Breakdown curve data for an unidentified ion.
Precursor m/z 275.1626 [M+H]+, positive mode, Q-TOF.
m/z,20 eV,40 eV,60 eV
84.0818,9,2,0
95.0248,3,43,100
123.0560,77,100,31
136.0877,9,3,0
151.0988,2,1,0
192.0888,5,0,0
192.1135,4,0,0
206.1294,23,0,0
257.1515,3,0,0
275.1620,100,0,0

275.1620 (C13H19N6O+) dominates at low energy and 95.0248 (C4H3N2O+) at high energy.
Question: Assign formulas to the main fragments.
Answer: 206.1294 C11H16N3O+; 123.0560 C6H7N2O+; 95.0248 C4H3N2O+
Question: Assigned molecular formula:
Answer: C13H18N6O
Question: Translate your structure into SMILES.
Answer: n1(CC)ccc(C(=O)N2CCCCC2c2nnc[nH]2)n1
